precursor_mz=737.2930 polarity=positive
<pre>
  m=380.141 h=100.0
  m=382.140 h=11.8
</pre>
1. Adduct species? [2M+Na]+
2. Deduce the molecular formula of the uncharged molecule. C19H23N3O2S
3. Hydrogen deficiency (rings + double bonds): 10
4. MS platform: Bruker timsTOF Pro 2
5. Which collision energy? 20/40/60 eV combined
6. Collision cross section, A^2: 258.9
